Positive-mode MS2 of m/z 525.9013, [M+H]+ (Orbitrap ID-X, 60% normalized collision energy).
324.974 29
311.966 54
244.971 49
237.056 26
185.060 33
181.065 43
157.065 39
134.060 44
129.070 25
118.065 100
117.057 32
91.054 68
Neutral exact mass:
524.8934
Predicted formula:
C15H13I2NO4
Do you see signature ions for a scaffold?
91.054 = benzyl/tropylium
From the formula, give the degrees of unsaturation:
9
NP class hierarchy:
Amino acids and Peptides > Small peptides
Which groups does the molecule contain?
carboxylic acid, phenol, primary amine, benzene ring
Identify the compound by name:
3,3'-Diiodo-L-thyronine
Elucidated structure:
c1c(CC(N)C(=O)O)ccc(Oc2ccc(O)c(I)c2)c1I
Characteristic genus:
Homo
